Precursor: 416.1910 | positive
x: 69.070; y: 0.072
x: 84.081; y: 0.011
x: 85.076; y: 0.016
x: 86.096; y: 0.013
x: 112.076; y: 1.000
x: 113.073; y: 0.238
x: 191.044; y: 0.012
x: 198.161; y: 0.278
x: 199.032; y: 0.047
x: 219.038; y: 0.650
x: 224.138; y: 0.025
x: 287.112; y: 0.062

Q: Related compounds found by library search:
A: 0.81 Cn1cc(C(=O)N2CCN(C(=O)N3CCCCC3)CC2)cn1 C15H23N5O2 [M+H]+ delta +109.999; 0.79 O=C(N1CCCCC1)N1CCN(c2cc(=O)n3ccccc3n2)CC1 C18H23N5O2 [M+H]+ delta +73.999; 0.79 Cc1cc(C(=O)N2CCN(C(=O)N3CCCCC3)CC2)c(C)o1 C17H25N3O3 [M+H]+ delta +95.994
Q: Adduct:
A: [M+H]+
Q: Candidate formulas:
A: C18H24F3N5O3 (+1.4 ppm), C17H35Cl2N3O2S (+2.5 ppm), C14H28F6N3O2P (+3.3 ppm), C24H30FNS2 (+8.1 ppm), C14H28F3N7S2 (+9.0 ppm); 103 CHNOPSFCl formulas within 10 ppm
Q: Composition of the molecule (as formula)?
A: C18H24F3N5O3
Q: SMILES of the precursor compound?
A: O=C(Nc1cccn(CC(F)(F)F)c1=O)N1CCN(C(=O)N2CCCCC2)CC1
Q: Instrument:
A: Bruker timsTOF Pro 2
Q: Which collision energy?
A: 40 eV
Q: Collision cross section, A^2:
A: 187.4
